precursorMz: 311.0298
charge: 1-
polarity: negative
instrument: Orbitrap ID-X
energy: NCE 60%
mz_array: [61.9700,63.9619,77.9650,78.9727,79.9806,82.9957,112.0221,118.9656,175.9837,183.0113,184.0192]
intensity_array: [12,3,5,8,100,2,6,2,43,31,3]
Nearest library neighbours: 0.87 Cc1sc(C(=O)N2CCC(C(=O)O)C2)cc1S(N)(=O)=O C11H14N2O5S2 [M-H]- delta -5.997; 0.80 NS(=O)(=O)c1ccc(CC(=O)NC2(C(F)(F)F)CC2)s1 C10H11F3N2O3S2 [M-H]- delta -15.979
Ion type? [M+Cl]-
Formula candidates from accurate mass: C10H16N2O3S2 (+0.6 ppm), C10H8N6O4 (-1.1 ppm), C7H14F2N2O5S (+4.5 ppm); 22 CHNOPSFCl formulas within 5 ppm
Which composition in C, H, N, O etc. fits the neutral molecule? C10H16N2O3S2
Formula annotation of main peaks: 175.9837 C5H6NO2S2-; 112.0221 C5H6NS-; 79.9806 H2NO2S-; 78.9727 HNO2S-; 77.9650 NO2S-; 61.9700 NOS-
SMILES: CCC(C)NC(=O)c1cc(S(N)(=O)=O)c(C)s1
